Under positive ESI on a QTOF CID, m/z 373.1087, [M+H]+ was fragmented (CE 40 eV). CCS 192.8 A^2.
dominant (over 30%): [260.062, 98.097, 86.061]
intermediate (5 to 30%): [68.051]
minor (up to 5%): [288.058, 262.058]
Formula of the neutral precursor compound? C17H22Cl2N2O3
Top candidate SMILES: O=C(C1CC(O)CN1)N1CCC(COc2cc(Cl)cc(Cl)c2)CC1
